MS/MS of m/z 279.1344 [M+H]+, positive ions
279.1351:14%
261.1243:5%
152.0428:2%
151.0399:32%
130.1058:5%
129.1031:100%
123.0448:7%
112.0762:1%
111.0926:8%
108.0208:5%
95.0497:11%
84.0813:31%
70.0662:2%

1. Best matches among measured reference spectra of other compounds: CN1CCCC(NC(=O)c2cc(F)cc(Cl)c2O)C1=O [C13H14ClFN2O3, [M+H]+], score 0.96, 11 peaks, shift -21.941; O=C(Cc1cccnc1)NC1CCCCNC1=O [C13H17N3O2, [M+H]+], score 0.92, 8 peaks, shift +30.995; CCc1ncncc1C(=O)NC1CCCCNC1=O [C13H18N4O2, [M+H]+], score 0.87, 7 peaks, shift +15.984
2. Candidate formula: C14H18N2O4
3. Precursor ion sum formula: C14H19N2O4+
4. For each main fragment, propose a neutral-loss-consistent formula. 261.1243 C14H17N2O3+, 151.0399 C8H7O3+, 129.1031 C6H13N2O+, 123.0448 C7H7O2+, 111.0926 C6H11N2+, 108.0208 C6H4O2+, 95.0497 C6H7O+, 84.0813 C5H10N+
5. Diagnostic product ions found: 84.0813 = tetrahydropyridinium (piperidine type)
6. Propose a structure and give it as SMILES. COc1ccc(O)c(C(=O)NC2CCCN(C)C2=O)c1
7. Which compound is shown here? 2-hydroxy-5-methoxy-N-(1-methyl-2-oxopiperidin-3-yl)benzamide
8. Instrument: Bruker timsTOF Pro 2
9. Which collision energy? 20/40/60 eV combined
10. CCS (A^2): 162.4
